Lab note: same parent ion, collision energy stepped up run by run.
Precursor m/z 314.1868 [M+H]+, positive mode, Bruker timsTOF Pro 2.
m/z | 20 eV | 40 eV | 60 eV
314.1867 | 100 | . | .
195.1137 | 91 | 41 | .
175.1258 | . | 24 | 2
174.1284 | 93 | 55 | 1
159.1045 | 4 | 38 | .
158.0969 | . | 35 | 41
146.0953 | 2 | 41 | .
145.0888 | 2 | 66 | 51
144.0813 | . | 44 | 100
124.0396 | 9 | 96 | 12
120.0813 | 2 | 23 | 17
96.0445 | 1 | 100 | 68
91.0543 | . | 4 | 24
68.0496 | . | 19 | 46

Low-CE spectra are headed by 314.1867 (C18H24N3O2+); high-CE spectra are headed by 144.0813 (C10H10N+).
FRAGMENTS	195.1137 C10H15N2O2+; 174.1284 C12H16N+; 159.1045 C11H13N+; 158.0969 C11H12N+; 146.0953 C10H12N+; 145.0888 C10H11N+; 144.0813 C10H10N+; 124.0396 C6H6NO2+
FORMULA	C18H23N3O2
SMILES	CCC1CN(C)c2ccccc2CN1C(=O)c1oc(C)nc1C
